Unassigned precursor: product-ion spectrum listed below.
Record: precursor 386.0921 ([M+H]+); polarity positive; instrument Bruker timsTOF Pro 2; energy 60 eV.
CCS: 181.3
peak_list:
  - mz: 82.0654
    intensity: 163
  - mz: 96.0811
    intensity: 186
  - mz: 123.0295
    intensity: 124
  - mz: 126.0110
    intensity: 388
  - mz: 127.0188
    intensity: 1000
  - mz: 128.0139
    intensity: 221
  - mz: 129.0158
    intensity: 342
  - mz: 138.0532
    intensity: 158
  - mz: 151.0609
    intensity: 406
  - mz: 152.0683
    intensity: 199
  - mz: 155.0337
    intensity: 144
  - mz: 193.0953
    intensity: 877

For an [M+H]+ ion, the uncharged species has mass 386.0921 - 1.0073 = 385.0848 Da.
Formula: C14H19ClF3N3O2S, +2.5 ppm, RDBE 5 (one of 156 candidates at 10 ppm).
Taking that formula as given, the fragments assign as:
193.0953 C8H12F3N2+, loss of C6H8ClNO2S
152.0683 C6H9F3N+, loss of C8H11ClN2O2S
138.0532 C5H7F3N+, loss of C9H13ClN2O2S
96.0811 C6H10N+, loss of C8H10ClF3N2O2S
82.0654 C5H8N+, loss of C9H12ClF3N2O2S
Correct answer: CS(=O)(=O)N(CC(F)(F)F)C1CCN(Cc2ncccc2Cl)CC1 with formula C14H19ClF3N3O2S
